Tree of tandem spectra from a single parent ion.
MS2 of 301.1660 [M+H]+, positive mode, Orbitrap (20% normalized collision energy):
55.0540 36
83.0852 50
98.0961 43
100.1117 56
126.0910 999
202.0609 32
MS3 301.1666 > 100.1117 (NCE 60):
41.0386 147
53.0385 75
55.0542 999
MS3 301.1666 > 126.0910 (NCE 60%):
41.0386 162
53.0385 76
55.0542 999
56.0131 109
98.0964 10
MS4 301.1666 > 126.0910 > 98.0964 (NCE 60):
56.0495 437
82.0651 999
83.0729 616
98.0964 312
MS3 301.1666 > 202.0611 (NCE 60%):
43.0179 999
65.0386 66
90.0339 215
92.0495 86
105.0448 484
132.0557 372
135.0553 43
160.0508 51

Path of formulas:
C16H21N4O2+ -(C10H7N3O2)-> C6H14N+
C16H21N4O2+ -(C9H9N3O)-> C7H12NO+ -(CO)-> C6H12N+
C16H21N4O2+ -(C6H13N)-> C10H8N3O2+
{"formula": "C16H20N4O2", "smiles": "Cc1nc(-c2ccccc2NC(=O)N2CCCCCC2)no1"}
